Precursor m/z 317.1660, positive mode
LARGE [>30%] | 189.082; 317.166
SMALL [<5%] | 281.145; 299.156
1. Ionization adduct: [M+H]+
2. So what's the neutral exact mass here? 316.1587
3. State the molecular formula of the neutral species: C18H21FN2O2
4. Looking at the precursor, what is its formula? C18H22FN2O2+
5. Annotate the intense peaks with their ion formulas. 299.156 C18H20FN2O+; 189.082 C11H10FN2+
6. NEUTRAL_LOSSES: H2O (water) to 299.156
7. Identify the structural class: Organoheterocyclic compounds > Isoindoles and derivatives > Isoindoles
8. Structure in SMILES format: OC1CCC(C(O)CC2c3c(F)cccc3-c3cncn32)CC1
9. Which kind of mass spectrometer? Orbitrap ID-X
10. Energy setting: NCE 20%
